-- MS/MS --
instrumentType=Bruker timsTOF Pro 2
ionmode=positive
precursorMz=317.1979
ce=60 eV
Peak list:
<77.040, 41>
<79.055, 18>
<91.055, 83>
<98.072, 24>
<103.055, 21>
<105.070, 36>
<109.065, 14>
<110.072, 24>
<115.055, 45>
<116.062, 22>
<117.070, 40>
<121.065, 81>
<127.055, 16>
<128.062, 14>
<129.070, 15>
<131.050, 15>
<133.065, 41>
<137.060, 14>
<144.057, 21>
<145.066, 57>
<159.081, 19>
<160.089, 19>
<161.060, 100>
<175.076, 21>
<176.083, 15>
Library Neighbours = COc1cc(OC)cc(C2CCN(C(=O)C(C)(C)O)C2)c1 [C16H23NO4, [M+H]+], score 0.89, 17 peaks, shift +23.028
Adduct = [M+H]+
Neutral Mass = 316.1899
Candidate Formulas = C12H27F3N4S (-0.7 ppm), C14H25FN4O3 (-1.4 ppm), C17H24N4O2 (+2.2 ppm), C10H21FN10O (+7.1 ppm), C15H23F3N4 (+9.9 ppm); 18 CHNOPSFCl formulas within 10 ppm
Formula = C17H24N4O2
Fragments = 161.060 C10H9O2+, 121.065 C8H9O+, 91.055 C7H7+
Smiles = CCc1nc(CN2CCCC2c2cc(OC)ccc2OC)n[nH]1
Name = 3-{[2-(2,5-dimethoxyphenyl)pyrrolidin-1-yl]methyl}-5-ethyl-1H-1,2,4-triazole
